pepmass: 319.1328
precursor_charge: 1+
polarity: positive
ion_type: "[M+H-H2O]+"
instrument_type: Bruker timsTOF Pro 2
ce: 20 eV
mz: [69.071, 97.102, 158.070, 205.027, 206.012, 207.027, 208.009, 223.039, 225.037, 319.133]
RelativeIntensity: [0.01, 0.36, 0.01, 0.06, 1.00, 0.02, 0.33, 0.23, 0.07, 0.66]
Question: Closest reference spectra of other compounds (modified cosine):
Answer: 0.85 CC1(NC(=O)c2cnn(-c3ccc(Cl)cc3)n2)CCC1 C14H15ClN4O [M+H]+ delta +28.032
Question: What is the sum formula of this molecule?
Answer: C16H21ClN4O2
Question: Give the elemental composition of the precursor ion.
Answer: C16H20ClN4O+
Question: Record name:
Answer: 5-chloro-N-(4-hydroxy-5-methylhexan-3-yl)-2-(1H-1,2,4-triazol-1-yl)benzamide
Question: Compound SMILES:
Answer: CCC(NC(=O)c1cc(Cl)ccc1-n1cncn1)C(O)C(C)C
